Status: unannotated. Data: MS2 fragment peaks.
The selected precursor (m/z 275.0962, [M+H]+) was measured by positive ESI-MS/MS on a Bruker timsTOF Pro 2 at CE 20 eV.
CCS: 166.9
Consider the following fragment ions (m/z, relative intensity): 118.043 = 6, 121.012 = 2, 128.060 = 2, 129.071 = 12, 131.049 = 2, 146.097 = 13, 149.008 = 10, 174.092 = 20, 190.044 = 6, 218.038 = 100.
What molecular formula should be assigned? C13H14N4OS
Identify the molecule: N-cyclopropyl-4-[(4H-1,2,4-triazol-3-ylsulfanyl)methyl]benzamide
Structure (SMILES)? O=C(NC1CC1)c1ccc(CSc2nnc[nH]2)cc1
